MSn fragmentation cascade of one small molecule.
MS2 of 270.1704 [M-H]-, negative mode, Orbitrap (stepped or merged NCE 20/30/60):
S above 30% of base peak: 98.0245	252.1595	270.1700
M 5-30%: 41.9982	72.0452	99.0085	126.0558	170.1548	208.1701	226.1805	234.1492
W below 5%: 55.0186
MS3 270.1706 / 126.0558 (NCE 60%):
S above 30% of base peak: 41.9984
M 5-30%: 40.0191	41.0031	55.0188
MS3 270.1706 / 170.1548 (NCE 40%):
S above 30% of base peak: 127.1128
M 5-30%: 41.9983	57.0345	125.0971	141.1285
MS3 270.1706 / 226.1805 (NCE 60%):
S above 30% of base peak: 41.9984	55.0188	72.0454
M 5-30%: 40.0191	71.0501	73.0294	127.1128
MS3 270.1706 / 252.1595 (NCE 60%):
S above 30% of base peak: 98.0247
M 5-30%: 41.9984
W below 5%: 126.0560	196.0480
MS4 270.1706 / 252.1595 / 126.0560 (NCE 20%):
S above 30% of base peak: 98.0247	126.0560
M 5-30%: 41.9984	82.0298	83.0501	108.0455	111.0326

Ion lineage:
C14H24NO4-, minus C8H16O2 gives C6H8NO2-
C14H24NO4-, minus C4H4O3 gives C10H20NO-
C14H24NO4-, minus CO2 gives C13H24NO2-
C14H24NO4-, minus H2O gives C14H22NO3-, minus C8H14O gives C6H8NO2-
1. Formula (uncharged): C14H25NO4
2. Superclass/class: Fatty amides
3. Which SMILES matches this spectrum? CCCCCCCC(=O)C(C)NC(=O)CCC(=O)O
